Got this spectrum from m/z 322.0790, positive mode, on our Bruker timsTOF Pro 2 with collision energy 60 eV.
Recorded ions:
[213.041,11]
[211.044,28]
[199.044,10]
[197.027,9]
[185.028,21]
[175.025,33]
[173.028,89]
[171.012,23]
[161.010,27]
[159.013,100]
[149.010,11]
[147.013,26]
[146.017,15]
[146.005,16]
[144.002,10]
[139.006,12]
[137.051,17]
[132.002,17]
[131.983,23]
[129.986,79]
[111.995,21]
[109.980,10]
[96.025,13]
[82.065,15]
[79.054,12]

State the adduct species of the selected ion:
[M+H]+
Neutral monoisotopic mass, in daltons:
321.0714
Which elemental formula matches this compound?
C12H17ClFN3O2S
What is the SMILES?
CS(=O)(=O)NCC1CCCN(c2ncc(Cl)cc2F)C1
Name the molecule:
N-{[1-(5-chloro-3-fluoropyridin-2-yl)piperidin-3-yl]methyl}methanesulfonamide
